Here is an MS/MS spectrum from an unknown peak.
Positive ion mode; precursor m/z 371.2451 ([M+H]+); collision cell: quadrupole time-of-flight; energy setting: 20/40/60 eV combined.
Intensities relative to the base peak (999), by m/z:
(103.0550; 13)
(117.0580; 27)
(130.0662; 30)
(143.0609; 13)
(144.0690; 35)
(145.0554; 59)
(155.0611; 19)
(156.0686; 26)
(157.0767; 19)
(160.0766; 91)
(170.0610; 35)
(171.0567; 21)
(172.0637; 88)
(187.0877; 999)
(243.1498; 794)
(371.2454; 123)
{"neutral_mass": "370.2369", "precursor_ion": "C21H31N4O2+", "fragments": "243.1498 C15H19N2O+; 187.0877 C11H11N2O+; 172.0637 C10H8N2O+; 170.0610 C11H8NO+; 144.0690 C9H8N2+", "formula": "C21H30N4O2", "rdbe": "9", "groups": "amide; methoxy; tertiary amine; benzene ring; pyrrolidine; pyrazole", "smiles": "CC(C)(C)n1cc(CN2CCC(CC(N)=O)C2)c(-c2cccc(OC)c2)n1"}
